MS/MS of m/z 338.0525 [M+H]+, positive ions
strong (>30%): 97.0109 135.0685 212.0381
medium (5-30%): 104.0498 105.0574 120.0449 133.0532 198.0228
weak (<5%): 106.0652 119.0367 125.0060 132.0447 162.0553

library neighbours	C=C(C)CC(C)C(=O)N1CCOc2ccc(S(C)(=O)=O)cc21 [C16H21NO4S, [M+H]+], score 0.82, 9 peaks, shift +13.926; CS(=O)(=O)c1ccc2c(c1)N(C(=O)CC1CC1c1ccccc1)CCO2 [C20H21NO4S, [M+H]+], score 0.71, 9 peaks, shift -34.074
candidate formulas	C10H10F3N5O3S (-1.3 ppm), C17H17Cl2NS (-1.9 ppm), C15H15NO4S2 (+2.9 ppm), C9H18Cl2FN3O3S (+6.6 ppm); 102 CHNOPSFCl formulas within 10 ppm
formula	C15H15NO4S2
smiles	c1ccc(CC(=O)N2CCOc3ccc(S(C)(=O)=O)cc32)s1
name	1-(6-methanesulfonyl-3,4-dihydro-2H-1,4-benzoxazin-4-yl)-2-(thiophen-2-yl)ethan-1-one
instrument	Bruker timsTOF Pro 2
collision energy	40 eV
ccs	181.1
